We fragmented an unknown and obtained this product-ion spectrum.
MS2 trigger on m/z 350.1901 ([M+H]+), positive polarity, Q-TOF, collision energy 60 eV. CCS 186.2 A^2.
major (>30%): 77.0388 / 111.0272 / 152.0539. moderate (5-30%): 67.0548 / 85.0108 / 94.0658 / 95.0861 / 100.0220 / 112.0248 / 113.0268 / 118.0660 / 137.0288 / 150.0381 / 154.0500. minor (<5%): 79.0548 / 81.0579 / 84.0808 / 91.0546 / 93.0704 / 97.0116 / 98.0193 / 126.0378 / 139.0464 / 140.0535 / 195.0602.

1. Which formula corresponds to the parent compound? C18H27N3O2S
2. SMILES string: Cc1nc(C2CCCN2C(=O)NC2CCCC23CCOCC3)cs1
